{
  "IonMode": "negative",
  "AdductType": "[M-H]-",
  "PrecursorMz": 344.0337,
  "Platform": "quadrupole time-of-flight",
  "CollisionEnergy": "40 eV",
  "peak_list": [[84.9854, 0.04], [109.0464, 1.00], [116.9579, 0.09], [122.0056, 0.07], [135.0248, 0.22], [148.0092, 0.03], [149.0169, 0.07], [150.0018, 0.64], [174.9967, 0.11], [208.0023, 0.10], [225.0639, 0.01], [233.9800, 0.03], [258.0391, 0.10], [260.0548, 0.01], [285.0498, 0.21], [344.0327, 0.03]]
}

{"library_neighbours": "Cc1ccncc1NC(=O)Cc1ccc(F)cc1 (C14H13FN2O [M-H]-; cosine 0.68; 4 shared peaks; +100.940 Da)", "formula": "C16H12FN3OS2", "fragments": "258.0391 C14H9FNOS-, 150.0018 C7H4NOS-, 135.0248 C8H4FO-, 116.9579 C2HN2S2-, 109.0464 C7H6F-, 84.9854 C2HN2S-", "smiles": "O=C(Cc1ccc(F)cc1)Nc1ccc(Sc2nncs2)cc1"}
